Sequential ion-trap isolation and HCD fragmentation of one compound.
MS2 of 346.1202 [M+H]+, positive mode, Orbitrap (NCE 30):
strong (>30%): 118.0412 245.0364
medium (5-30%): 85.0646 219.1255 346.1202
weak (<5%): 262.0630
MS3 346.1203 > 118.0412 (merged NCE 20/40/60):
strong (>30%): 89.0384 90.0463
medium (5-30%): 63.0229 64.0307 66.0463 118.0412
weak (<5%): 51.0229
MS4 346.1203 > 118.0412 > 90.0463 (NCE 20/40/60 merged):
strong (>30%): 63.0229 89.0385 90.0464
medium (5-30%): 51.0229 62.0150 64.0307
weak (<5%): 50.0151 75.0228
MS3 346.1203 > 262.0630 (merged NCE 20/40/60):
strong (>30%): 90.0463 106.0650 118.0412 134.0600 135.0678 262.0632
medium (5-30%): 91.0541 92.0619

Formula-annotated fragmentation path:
C19H21ClNO3+ -(C5H8O)-> C14H13ClNO2+
FORMULA	C19H20ClNO3
SMILES	O=C(NCC1CCCO1)c1ccc(COc2ccc(Cl)cc2)cc1
NAME	4-[(4-chlorophenoxy)methyl]-N-(tetrahydro-2-furanylmethyl)benzamide
